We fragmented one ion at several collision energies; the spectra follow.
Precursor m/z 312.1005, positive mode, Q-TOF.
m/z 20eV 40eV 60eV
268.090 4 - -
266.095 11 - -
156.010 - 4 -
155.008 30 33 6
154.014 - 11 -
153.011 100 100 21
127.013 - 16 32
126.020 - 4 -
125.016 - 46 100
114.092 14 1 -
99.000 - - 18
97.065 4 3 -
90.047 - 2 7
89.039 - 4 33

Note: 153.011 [C8H6ClO+] is the top peak at low CE, replaced by 125.016 [C7H6Cl+] once the energy is high.
ADDUCT	[M+H]+
FORMULA	C15H18ClNO4
SMILES	Cc1cc(C(=O)NC(C(=O)O)C2CCOCC2)ccc1Cl
NAME	2-[(4-chloro-3-methylphenyl)formamido]-2-(oxan-4-yl)acetic acid
